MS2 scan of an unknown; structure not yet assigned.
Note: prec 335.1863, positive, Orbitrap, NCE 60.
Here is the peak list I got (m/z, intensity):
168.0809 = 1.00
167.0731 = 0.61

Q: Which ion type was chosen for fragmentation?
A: [M+H]+
Q: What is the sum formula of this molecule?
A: C20H22N4O
Q: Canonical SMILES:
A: CC(C)(C)n1nccc1NC(=O)c1nc2ccccc2cc1C1CC1
